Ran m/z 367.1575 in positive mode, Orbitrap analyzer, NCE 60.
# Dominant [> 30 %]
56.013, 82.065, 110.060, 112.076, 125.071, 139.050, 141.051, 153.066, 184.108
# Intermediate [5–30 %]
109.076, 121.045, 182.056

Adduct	[M+H]+
Formula	C17H20F2N4O3
Smiles	CC(NC(=O)N1CCC2(CC1)NC(=O)N(C)C2=O)c1cccc(F)c1F
